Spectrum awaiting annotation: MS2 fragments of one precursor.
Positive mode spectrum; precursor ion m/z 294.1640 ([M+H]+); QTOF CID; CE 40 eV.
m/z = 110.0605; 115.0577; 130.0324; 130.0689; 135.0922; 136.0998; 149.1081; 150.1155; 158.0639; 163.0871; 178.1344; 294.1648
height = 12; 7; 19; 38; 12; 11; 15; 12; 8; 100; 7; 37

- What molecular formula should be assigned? C15H23N3OS
- SMILES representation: CSC1CCN(C(=O)c2c3c(nn2C)CCCC3)CC1
